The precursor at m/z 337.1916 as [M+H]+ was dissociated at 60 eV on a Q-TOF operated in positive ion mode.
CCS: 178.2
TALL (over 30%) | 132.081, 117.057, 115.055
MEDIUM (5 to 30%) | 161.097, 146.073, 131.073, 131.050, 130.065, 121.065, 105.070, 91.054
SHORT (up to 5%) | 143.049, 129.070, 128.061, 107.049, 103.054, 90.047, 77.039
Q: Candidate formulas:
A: C21H24N2O2 (+1.6 ppm), C20H29ClO2 (-3.8 ppm), C15H26F2N2O4 (-5.2 ppm), C13H29ClN6S (-5.9 ppm); 31 CHNOPSFCl formulas within 10 ppm
Q: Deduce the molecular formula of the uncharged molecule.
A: C21H24N2O2
Q: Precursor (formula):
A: C21H25N2O2+
Q: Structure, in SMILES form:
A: COc1ccccc1C1CCN(C(=O)C2(N)Cc3ccccc3C2)C1
